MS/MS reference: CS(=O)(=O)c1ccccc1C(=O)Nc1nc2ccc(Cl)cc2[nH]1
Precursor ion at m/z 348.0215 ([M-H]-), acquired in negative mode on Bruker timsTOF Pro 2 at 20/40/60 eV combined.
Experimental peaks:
63.9630 : 2 = O2S-, 78.9863 : 7 = CH3O2S-, 130.0415 : 3 = C7H4N3-, 166.0181 : 89 = C7H5ClN3-, 180.9964 : 100 = C8H5O3S-, 191.9980 : 11 = C8H3ClN3O-, 268.0281 : 26 = C14H7ClN3O-, 348.0224 : 9 = C15H11ClN3O3S-
